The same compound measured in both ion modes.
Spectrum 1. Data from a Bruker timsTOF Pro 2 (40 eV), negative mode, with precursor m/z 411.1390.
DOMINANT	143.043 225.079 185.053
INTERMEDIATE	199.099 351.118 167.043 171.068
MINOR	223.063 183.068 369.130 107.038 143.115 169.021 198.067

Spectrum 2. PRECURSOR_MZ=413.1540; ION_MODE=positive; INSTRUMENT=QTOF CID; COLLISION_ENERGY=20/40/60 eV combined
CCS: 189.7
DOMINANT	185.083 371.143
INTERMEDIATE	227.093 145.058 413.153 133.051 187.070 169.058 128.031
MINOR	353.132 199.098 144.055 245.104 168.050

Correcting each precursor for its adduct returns 412.1463 from 411.1390 as [M-H]-; 412.1467 from 413.1540 as [M+H]+.
formula: C20H18F2N6O2
fragments: from the [M+H]+ precursor, 371.143 C18H17F2N6O+; 227.093 C12H11N4O+; 185.083 C10H9N4+; 169.058 C8H7F2N2+; 145.058 C6H7F2N2+
smiles: CC(=O)Nc1cc(F)c(F)cc1NC(=O)CCc1c(C)nc2c(C#N)cnn2c1C
